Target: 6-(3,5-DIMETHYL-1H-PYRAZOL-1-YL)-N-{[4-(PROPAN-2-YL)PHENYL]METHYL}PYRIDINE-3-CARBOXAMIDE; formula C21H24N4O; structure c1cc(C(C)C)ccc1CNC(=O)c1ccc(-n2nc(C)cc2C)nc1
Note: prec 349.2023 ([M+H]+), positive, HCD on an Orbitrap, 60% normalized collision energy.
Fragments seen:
[78.034,20%] C5H4N+;[91.054,25%] C7H7+;[97.076,17%] C5H9N2+;[105.070,95%] C8H9+;[106.029,19%] C6H4NO+
[131.073,26%] C9H9N+;[133.065,40%];[133.076,20%];[133.101,100%] C10H13+;[149.071,46%]
[161.071,13%];[173.095,96%] C10H11N3+;[174.103,17%] C10H12N3+;[200.082,29%] C11H10N3O+;[202.098,89%] C11H12N3O+
[217.108,39%] C11H13N4O+;[229.109,42%] C12H13N4O+;[333.171,74%] C20H21N4O+;[349.202,65%] C21H25N4O+
